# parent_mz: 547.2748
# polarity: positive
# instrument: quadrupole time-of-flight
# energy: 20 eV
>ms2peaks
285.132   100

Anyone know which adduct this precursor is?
[2M+Na]+
Monoisotopic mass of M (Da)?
262.1430
Anyone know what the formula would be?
C13H18N4O2
MS2 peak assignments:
285.132 C13H18N4NaO2+
